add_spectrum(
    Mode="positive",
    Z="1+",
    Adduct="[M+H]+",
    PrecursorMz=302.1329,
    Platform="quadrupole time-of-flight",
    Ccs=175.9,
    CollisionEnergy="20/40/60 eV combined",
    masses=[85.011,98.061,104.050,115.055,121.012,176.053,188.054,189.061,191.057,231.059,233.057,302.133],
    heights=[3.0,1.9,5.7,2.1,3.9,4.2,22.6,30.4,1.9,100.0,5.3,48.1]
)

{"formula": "C16H19N3OS", "groups": "urea; benzene ring; pyrrolidine; thiazole", "smiles": "c1(CNC(=O)N2CCCC2)sc(-c2ccccc2)nc1C"}
